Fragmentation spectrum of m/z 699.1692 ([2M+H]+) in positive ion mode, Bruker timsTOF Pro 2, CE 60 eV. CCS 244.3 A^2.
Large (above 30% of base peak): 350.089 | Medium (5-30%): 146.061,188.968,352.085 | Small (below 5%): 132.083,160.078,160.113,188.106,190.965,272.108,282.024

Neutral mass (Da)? 349.0806. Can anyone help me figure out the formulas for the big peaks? 350.089 C17H20NO3S2+, 188.968 C6H5O3S2+, 146.061 C9H8NO+. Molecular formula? C17H19NO3S2. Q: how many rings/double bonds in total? 9. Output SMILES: CC1CCCN(C(=O)c2csc(S(C)(=O)=O)c2)c2ccccc21.
